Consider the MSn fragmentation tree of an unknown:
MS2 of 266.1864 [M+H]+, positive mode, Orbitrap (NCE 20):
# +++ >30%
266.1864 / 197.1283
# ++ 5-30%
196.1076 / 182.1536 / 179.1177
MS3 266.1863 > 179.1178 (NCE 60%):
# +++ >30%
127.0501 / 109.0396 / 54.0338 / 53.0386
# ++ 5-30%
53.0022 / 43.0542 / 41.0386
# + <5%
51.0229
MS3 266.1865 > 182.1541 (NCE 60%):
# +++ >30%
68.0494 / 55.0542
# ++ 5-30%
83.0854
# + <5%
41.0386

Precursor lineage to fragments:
C14H24N3O2+ -(C4H9NO)-> C10H15N2O+
Question: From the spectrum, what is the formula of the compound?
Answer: C14H23N3O2
Question: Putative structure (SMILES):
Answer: C(C)C(CC)n1nc(C(=O)N2CC(C)(O)C2)cc1C
